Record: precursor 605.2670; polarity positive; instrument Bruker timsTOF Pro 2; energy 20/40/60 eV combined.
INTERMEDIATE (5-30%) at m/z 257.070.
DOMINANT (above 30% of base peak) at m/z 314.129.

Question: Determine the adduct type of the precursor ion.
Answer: [2M+Na]+
Question: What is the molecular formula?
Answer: C15H18FN3O2
Question: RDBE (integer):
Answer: 8
